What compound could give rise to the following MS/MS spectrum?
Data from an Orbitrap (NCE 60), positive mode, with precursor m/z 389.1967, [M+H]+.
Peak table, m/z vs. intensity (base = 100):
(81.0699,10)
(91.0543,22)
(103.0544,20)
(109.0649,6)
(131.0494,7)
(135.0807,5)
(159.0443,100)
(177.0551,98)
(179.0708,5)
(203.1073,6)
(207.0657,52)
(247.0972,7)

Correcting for [M+H]+, the parent compound comes out at 389.1967 - 1.0073 = 388.1894 Da.
5 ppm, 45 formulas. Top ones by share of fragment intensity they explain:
C15H28N6O4S +0.4 ppm, 68%
C22H28O6 +2.2 ppm, 100%
C20H30F2O3S +2.7 ppm, 70%
C20H25FN4O3 -4.2 ppm, 83%
The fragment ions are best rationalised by C22H28O6 (delta +2.2 ppm, RDBE 9).
Reading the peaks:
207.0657 C11H11O4+, loss of C11H18O2
177.0551 C10H9O3+, loss of C12H20O3
159.0443 C10H7O2+, loss of C12H22O4
131.0494 C9H7O+, loss of C13H22O5
103.0544 C8H7+, loss of C14H22O6
91.0543 C7H7+, loss of C15H22O6; benzyl/tropylium
81.0699 C6H9+, loss of C16H20O6
Matched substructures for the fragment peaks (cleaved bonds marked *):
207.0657 *Cc1c(O)c2c(c(C)c1OC)COC2=O
Can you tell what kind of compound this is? Lipids and lipid-like molecules > Prenol lipids > Terpene lactones
Here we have Mycophenolic acid IV, C22H28O6, whose SMILES is C(CC(=O)O)C(C)=CCCC(C)=CCc1c(O)c2c(c(C)c1OC)COC2=O.
